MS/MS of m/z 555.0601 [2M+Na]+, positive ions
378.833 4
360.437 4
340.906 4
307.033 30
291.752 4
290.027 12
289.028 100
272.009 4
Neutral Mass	266.0361
Formula	C11H10N2O4S
Instrument	Bruker timsTOF Pro 2
Collision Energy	20 eV
Ccs	231.8
